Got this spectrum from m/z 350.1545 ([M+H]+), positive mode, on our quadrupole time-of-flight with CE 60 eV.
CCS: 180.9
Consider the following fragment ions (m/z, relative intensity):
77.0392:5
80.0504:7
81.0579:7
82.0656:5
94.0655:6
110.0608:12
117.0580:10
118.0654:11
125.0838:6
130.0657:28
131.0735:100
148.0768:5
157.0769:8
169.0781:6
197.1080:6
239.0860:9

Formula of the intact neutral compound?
C17H23N3O3S
Translate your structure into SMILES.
CC(C)c1cnc(CN2CCc3ccc(S(=O)(=O)N(C)C)cc32)o1
Title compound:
N,N-dimethyl-1-{[5-(propan-2-yl)-1,3-oxazol-2-yl]methyl}-2,3-dihydro-1H-indole-6-sulfonamide
